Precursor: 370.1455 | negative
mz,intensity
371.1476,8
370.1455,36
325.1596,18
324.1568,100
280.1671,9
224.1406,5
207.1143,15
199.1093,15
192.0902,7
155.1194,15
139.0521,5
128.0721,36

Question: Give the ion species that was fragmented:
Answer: [M-H]-
Question: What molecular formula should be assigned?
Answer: C16H25N3O5S
Question: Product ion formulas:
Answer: 324.1568 C15H22N3O5-; 207.1143 C11H15N2O2-; 199.1093 C9H15N2O3-; 155.1194 C8H15N2O-; 128.0721 C6H10NO2-
Question: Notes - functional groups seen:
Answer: carboxylic acid; amide; thioether; piperidine
Question: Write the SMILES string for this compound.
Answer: C(C)C(=O)N1CSCC1C(=O)N(C)CC(=O)N1CCCC(C(=O)O)C1
Question: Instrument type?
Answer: Bruker timsTOF Pro 2
Question: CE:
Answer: 20/40/60 eV combined
Question: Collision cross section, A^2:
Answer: 183.1
